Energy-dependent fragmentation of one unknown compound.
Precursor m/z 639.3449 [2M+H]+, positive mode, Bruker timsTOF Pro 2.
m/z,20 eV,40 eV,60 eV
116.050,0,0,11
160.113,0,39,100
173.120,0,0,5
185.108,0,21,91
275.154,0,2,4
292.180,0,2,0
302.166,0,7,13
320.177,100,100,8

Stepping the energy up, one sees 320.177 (C20H22N3O+) lose its lead to 160.113 (C11H14N+).
{"fragments": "320.177 C20H22N3O+; 302.166 C20H20N3+; 185.108 C12H13N2+; 160.113 C11H14N+; 116.050 C8H6N+", "formula": "C20H21N3O", "smiles": "N(Cc1cccc(C#N)c1)C1CCCN(c2ccc(C)cc2)C1=O"}
